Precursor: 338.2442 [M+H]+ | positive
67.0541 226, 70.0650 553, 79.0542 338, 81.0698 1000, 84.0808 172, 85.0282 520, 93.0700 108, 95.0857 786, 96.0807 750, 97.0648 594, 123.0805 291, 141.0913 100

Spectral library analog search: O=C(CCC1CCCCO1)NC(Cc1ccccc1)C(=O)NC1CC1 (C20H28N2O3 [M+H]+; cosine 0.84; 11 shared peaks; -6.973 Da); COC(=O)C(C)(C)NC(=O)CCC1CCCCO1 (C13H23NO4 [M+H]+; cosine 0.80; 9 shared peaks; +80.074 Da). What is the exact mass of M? 337.2365. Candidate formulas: C18H31N3O3 (+1.1 ppm), C16H33F2N3S (+1.8 ppm), C12H32N7O2P (+4.2 ppm), C13H29F2N7O (-9.6 ppm); 16 CHNOPSFCl formulas within 10 ppm. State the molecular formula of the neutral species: C18H31N3O3. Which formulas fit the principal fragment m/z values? 97.0648 C6H9O+, 96.0807 C6H10N+, 95.0857 C7H11+, 81.0698 C6H9+, 70.0650 C4H8N+. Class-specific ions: 84.0808 = tetrahydropyridinium (piperidine type). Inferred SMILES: C1CCCOC1CCC(=O)NC1CCN(CC(=O)NC2CC2)CC1. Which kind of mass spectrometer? Bruker timsTOF Pro 2. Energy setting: 60 eV. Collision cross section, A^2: 188.5.
